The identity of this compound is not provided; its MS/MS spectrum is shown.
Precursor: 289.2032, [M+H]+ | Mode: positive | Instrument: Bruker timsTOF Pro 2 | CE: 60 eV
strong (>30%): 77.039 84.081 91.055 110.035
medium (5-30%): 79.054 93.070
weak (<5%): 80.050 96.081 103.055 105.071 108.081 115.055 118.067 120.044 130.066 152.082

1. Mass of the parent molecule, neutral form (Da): 288.1950
2. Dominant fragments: 110.035 C4H4N3O+, 91.055 C7H7+, 84.081 C5H10N+, 79.054 C6H7+, 77.039 C6H5+
3. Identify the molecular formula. C16H24N4O
4. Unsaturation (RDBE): 7
5. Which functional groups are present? amide
6. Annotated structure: Cc1c(C(=O)N2CC(C3CC3)C2C2CC2)nnn1C(C)C
